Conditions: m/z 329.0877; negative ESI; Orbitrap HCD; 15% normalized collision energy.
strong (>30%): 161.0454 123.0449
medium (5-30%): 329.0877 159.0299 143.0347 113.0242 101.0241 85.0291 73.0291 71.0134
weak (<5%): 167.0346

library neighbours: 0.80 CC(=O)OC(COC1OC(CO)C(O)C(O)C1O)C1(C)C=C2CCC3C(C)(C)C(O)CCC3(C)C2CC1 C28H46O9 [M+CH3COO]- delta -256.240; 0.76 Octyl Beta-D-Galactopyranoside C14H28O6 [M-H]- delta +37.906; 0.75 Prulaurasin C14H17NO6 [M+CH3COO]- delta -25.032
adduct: [M-H]-
formula: C14H18O9
fragments: 161.0454 C6H9O5-, 159.0299 C6H7O5-, 123.0449 C7H7O2-, 113.0242 C5H5O3-, 101.0241 C4H5O3-, 85.0291 C4H5O2-, 73.0291 C3H5O2-, 71.0134 C3H3O2-
np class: Shikimates and Phenylpropanoids > Phenolic acids (C6-C1)
groups: carboxylic acid, phenol, alcohol, glycoside, benzene ring
smiles: O=C(O)Cc1cc(O)ccc1OC1OC(CO)C(O)C(O)C1O
name: Phaseoloidin
